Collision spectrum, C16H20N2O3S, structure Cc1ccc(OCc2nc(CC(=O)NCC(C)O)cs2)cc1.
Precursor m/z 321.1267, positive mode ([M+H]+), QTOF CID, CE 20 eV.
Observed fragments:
112.0224 15, 138.0017 6, 140.0171 4, 156.0130 6, 157.0195 3, 167.0645 3, 185.0749 5, 195.0595 25, 196.0674 61, 198.0643 3, 213.0701 30, 214.0775 52, 216.0747 2, 218.0644 14, 246.0589 12, 264.0699 13, 303.1169 100, 305.1140 6, 321.1270 23
